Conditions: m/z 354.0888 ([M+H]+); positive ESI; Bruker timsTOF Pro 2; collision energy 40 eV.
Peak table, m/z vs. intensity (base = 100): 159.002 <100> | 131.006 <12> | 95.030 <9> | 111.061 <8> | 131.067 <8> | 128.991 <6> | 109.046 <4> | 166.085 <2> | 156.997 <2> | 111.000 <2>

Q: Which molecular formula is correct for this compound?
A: C15H16ClF4NO2
Q: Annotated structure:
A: c1cc(OCC(=O)NC2CCCC(C(F)(F)F)C2)c(Cl)cc1F
